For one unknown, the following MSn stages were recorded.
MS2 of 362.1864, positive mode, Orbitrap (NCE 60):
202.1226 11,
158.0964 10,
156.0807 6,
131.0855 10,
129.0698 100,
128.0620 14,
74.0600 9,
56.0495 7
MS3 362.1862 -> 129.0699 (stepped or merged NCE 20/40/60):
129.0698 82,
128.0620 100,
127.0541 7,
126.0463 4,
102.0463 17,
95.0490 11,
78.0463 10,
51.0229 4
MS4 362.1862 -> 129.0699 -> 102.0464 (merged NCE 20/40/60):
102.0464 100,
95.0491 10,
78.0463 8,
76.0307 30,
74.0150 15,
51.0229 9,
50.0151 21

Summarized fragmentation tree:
C22H24N3O2+ -(C12H15N3O2)-> C10H9+ -(C2H3)-> C8H6+
ADDUCT	[M+H]+
FORMULA	C22H23N3O2
SMILES	Cc1ccccc1-c1noc(CN2CCOC3(CCc4ccccc43)C2)n1
